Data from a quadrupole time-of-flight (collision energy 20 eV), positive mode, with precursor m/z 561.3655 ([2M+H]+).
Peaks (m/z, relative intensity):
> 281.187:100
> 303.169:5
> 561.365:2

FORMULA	C15H24N2O3
